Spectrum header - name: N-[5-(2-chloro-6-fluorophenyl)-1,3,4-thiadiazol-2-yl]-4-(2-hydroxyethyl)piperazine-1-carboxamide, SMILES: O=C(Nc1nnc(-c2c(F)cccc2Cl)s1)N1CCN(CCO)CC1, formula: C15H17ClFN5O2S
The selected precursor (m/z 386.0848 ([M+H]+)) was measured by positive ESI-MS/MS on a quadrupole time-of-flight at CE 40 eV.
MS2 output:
big peaks (over 30%)	131.1182 [C6H15N2O+], 255.9748 [C9H4ClFN3OS+]
mid-size peaks (5 to 30%)	88.0759 [C4H10NO+], 156.0014, 212.9687 [C8H3ClFN2S+]
small peaks (up to 5%)	100.9809, 113.1076 [C6H13N2+], 129.1026 [C6H13N2O+], 154.9936, 187.9735, 196.9922
CCS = 195.7
